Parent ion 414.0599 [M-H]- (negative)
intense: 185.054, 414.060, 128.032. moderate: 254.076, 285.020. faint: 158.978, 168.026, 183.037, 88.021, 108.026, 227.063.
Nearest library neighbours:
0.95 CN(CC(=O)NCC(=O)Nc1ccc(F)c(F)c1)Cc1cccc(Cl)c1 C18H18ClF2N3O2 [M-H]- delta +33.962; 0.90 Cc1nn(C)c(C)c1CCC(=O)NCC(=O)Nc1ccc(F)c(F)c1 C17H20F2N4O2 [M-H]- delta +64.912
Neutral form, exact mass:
415.0666
Molecular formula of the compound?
C18H17Cl2F2N3O2
Interpreted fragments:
285.020 C12H11Cl2N2O2-, 128.032 C6H4F2N-
Output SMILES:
Clc1cc(CN(C)CC(=O)NCC(=O)Nc2ccc(F)c(F)c2)ccc1Cl
Proposed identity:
2-{[(3,4-dichlorophenyl)methyl](methyl)amino}-N-{[(3,4-difluorophenyl)carbamoyl]methyl}acetamide
Instrument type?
Bruker timsTOF Pro 2
Collision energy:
20/40/60 eV combined
CCS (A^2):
194.9
